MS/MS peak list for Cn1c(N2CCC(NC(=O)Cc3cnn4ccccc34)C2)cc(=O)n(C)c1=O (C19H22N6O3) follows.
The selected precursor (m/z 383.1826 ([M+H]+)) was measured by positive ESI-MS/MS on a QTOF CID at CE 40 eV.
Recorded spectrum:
104.050:5
131.061:100 C8H7N2+
151.087:17
159.056:5 C9H7N2O+
208.109:43 C10H14N3O2+
228.114:4 C13H14N3O+
245.140:13 C13H17N4O+
271.120:5
Ion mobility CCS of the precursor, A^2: 182.2
